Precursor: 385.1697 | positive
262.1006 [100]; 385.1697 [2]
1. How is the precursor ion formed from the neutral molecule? [M+H]+
2. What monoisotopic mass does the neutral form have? 384.1620
3. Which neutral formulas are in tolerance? C20H24N4O2S (+1.1 ppm), C15H28O11 (-1.9 ppm), C18H31Cl2FO3 (-2.6 ppm), C12H28N6O4S2 (+2.8 ppm), C14H26F2N4O4S (-4.8 ppm); 45 CHNOPSFCl formulas within 5 ppm
4. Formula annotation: C20H24N4O2S
5. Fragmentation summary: 262.1006 C13H16N3OS+
6. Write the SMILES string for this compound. O=C(CSc1nnc2c(n1)C1(C)CCC2C1(C)C)Nc1ccccc1OC
7. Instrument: Orbitrap ID-X
8. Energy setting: NCE 20%
